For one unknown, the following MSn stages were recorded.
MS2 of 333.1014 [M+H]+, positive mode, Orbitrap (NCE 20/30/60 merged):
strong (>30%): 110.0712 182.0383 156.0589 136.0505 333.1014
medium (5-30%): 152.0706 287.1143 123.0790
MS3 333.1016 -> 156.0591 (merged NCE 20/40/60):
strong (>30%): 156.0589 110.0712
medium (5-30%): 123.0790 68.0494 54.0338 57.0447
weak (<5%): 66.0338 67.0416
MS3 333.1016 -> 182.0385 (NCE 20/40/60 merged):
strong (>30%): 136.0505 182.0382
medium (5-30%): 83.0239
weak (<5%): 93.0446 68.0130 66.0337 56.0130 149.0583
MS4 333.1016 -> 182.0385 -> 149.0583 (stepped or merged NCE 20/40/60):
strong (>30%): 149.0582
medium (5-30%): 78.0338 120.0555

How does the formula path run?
C15H17N4O3S+ -(C9H7NO3)-> C6H10N3S+
C15H17N4O3S+ -(C8H9NO2)-> C7H8N3OS+ -(HS)-> C7H7N3O+
- Identify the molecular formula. C15H16N4O3S
- Which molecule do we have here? methyl 4-{[(2-methyl-2,6-dihydro-4H-thieno[3,4-c]pyrazol-3-yl)carbamoyl]amino}benzoate
- Tentative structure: COC(=O)c1ccc(NC(=O)Nc2c3c(nn2C)CSC3)cc1
